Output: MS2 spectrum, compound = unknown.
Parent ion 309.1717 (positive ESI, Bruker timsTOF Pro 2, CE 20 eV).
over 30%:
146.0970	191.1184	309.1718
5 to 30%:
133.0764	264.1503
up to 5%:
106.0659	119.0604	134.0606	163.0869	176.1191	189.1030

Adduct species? [M+H]+. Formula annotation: C18H20N4O. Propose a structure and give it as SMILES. NC(=O)C(NCCCn1cnc2ccccc21)c1ccccc1. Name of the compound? 2-{[3-(1H-1,3-benzodiazol-1-yl)propyl]amino}-2-phenylacetamide.
